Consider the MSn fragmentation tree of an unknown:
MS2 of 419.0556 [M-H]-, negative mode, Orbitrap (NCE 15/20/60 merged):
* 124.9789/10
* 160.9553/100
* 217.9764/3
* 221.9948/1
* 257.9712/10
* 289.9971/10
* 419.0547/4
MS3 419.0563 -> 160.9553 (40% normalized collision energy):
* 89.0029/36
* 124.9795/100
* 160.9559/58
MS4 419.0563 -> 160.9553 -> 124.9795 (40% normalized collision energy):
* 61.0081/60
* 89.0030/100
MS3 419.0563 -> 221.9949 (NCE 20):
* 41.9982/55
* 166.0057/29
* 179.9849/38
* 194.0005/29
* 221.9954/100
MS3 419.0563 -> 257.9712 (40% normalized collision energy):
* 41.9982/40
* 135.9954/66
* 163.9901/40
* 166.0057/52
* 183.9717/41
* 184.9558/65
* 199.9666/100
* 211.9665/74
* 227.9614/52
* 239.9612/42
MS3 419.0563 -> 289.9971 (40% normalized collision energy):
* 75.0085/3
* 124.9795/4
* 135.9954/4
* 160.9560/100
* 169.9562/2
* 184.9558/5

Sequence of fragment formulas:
C20H17Cl2N2O4- -(C10H12ClNO)-> C10H5ClNO3-
C20H17Cl2N2O4- -(C10H11NO)-> C10H6Cl2NO3-
C20H17Cl2N2O4- -(C9H7N)-> C11H10Cl2NO4-
Question: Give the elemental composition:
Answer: C20H18Cl2N2O4
Question: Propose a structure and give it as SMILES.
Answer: c1cc(Cl)cc(Cl)c1OCC(=O)NC(Cc1c[nH]c2ccccc12)C(=O)OC
